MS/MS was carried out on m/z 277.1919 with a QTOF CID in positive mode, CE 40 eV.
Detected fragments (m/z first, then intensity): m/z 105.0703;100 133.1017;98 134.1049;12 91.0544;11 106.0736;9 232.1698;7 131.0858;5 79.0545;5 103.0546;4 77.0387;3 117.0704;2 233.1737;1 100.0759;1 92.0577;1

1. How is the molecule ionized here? [M+H]+
2. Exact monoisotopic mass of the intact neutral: 276.1838
3. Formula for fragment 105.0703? C8H9+
4. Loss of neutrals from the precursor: CH3NO (formamide (or NH3 + CO)) to 232.1698
5. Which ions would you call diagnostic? 91.0544 = benzyl/tropylium; 77.0387 = phenyl
6. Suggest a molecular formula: C16H24N2O2
7. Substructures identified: amide, tertiary amine, benzene ring, morpholine
8. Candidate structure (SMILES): CCc1ccc(CCN2CCOC(C)C2C(N)=O)cc1
